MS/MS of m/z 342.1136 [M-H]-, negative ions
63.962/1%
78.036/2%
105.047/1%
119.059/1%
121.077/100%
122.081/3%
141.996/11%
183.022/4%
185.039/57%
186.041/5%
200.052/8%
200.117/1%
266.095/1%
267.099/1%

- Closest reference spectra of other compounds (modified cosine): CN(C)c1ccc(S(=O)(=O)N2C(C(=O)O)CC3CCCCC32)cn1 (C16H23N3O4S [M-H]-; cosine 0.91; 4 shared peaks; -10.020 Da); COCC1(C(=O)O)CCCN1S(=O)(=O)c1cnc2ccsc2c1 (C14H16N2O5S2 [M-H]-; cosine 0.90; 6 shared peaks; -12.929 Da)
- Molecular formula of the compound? C14H21N3O5S
- Name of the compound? 1-{[6-(dimethylamino)pyridin-3-yl]sulfonyl}-2-(methoxymethyl)pyrrolidine-2-carboxylic acid
- Structure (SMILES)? COCC1(C(=O)O)CCCN1S(=O)(=O)c1ccc(N(C)C)nc1
- Instrument: Bruker timsTOF Pro 2
- Which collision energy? 40 eV
- Collision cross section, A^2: 179.1
